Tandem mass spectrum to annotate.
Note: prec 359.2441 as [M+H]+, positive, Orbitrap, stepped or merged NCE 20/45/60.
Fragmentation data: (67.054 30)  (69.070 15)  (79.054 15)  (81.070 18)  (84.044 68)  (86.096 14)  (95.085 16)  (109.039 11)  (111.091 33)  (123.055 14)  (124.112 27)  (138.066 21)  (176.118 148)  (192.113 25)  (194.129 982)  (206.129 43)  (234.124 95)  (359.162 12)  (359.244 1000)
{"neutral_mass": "358.2369", "formula": "C20H30N4O2", "rdbe": "8", "smiles": "Cc1cc(=O)n(CC(=O)NCCC2=CCCCC2)c(N2CCCCC2)n1", "name": "N-[2-(CYCLOHEX-1-EN-1-YL)ETHYL]-2-[4-METHYL-6-OXO-2-(PIPERIDIN-1-YL)-1,6-DIHYDROPYRIMIDIN-1-YL]ACETAMIDE"}
